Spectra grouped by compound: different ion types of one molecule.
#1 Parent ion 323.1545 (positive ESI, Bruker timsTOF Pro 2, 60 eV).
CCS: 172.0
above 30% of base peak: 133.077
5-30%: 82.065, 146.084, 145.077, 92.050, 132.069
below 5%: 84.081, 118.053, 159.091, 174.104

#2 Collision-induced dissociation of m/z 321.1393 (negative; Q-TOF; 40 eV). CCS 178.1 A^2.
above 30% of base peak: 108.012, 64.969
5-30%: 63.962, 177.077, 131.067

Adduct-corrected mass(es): 322.1472 from 323.1545 as [M+H]+, 322.1466 from 321.1393 as [M-H]-.
1. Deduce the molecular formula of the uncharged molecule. C15H22N4O2S
2. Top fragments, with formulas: from the [M-H]- precursor, 108.012 C2H6NO2S-; 64.969 HO2S-; 63.962 O2S-
3. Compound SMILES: c12ncc(CN3CCC(S(=O)(=O)NCC)C3)n1cccc2C
